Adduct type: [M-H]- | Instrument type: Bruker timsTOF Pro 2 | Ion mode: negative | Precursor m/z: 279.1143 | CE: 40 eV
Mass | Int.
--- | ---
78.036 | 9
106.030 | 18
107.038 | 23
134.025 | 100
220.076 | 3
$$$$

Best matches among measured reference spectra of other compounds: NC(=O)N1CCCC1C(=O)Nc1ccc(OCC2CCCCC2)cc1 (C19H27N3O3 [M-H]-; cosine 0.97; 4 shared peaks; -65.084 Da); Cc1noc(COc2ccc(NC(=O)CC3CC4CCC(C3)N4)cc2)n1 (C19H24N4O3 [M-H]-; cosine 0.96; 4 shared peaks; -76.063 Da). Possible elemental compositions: C17H16N2O2 (+1.4 ppm), C11H18F2N2O4 (-6.7 ppm), C9H21ClN6S (-7.6 ppm), C10H21FN4S2 (+8.6 ppm); 24 CHNOPSFCl formulas within 10 ppm. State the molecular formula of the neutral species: C17H16N2O2. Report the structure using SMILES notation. c1(OC)ccc(NC(=O)CNc2cccc(C#C)c2)cc1.
